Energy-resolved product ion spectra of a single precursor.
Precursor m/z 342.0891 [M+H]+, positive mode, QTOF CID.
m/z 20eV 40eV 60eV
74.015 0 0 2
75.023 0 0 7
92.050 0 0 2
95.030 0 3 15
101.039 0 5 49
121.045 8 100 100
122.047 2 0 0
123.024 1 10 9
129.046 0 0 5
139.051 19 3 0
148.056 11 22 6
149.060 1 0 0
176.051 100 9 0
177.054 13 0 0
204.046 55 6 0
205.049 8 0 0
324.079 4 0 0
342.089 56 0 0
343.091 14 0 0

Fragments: 204.046 C11H7FNO2+, 176.051 C10H7FNO+, 148.056 C9H7FN+, 95.030 C6H4F+
Formula: C17H12FN3O4
Smiles: O=C(Cc1coc(-c2ccc(F)cc2)n1)Nc1ccc([N+](=O)[O-])cc1
